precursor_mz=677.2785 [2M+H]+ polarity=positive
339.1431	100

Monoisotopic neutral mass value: 338.1354. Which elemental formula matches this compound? C16H17F3N4O. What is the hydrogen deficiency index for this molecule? 9. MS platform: Bruker timsTOF Pro 2. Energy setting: 20 eV. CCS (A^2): 246.8.
